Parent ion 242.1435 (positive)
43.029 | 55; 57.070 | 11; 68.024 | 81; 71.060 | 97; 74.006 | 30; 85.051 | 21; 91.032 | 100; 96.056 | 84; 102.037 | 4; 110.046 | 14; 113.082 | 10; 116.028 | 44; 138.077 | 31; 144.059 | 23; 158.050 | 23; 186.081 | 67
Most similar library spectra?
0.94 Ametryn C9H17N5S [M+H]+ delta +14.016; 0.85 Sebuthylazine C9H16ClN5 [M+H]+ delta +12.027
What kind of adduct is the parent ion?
[M+H]+
Calculate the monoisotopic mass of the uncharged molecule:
241.1361
Formula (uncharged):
C10H19N5S
Characteristic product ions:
57.070 = butyl cation
Superclass/class:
Organoheterocyclic compounds > Triazines > 1,3,5-triazines
Functional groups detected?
thioether
Canonical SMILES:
CCNc1nc(NC(C)(C)C)nc(SC)n1
Compound:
Terbutryn
Which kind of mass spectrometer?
Orbitrap ID-X
Energy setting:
60% (normalized)
